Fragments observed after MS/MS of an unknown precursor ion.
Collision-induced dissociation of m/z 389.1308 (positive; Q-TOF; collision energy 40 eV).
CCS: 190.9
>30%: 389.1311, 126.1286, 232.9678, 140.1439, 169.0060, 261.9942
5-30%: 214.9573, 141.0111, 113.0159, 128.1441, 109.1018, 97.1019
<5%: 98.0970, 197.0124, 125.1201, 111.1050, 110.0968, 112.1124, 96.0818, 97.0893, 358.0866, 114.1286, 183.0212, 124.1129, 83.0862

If [M+H]+ is correct, the neutral compound is 389.1308 - 1.0073 = 388.1235 Da.
Considering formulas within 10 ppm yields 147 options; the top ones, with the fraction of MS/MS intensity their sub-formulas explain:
C18H21ClN6S -0.4 ppm, 95%
C18H20F4N2OS +0.7 ppm, 83%
C10H25ClN8O2S2 +1.2 ppm, 84%
C14H19F2N6O3P +2.8 ppm, 96%
C17H25ClN2O4S +3.0 ppm, 100%
C17H25ClN2O4S accounts for m/z 214.9573 as C8H4ClO3S+, something the runner-up C14H19F2N6O3P cannot do.
Fragment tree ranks C17H25ClN2O4S first (+3.0 ppm, RDBE 6).
Proposed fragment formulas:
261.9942 C9H9ClNO4S+, loss of C8H17N
232.9678 C8H6ClO4S+, loss of C9H20N2
214.9573 C8H4ClO3S+, loss of C9H22N2O
140.1439 C9H18N+, loss of C8H8ClNO4S
128.1441 C8H18N+, loss of C9H8ClNO4S
126.1286 C8H16N+, loss of C9H10ClNO4S
113.0159 C6H6Cl+, loss of C11H20N2O4S
109.1018 C8H13+, loss of C9H13ClN2O4S
97.1019 C7H13+, loss of C10H13ClN2O4S
Matched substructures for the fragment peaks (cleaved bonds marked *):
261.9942 *CNS(=O)(=O)c1cc(Cl)cc(C(=O)O)c1C
232.9678 *S(=O)(=O)c1cc(Cl)cc(C(=O)O)c1C
214.9573 *C(=O)c1cc(Cl)cc(S(*)(=O)=O)c1C
140.1439 *CC1N(C)CCCC1(C)C
Correct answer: CN1CCCC(C)(C)C1CNS(=O)(=O)c1cc(Cl)cc(C(=O)O)c1C with formula C17H25ClN2O4S
